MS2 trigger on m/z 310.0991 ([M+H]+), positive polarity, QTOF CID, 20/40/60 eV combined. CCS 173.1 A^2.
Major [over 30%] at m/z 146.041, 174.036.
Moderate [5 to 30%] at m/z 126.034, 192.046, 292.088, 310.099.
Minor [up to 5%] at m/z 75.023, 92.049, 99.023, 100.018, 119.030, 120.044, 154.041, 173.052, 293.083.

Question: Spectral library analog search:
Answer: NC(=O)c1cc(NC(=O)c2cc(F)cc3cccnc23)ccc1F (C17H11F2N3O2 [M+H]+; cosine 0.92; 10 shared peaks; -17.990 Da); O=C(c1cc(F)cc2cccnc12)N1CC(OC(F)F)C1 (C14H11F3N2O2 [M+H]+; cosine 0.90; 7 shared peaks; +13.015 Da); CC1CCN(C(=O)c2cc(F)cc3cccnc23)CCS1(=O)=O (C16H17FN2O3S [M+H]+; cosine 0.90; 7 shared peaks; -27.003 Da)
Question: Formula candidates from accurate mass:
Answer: C17H12FN3O2 (+1.5 ppm), C12H13ClFN7 (+4.3 ppm), C12H21ClNO4P (+7.0 ppm); 47 CHNOPSFCl formulas within 10 ppm
Question: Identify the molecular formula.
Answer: C17H12FN3O2
Question: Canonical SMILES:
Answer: c1(C(N)=O)cccc(NC(=O)c2cc(F)cc3cccnc23)c1
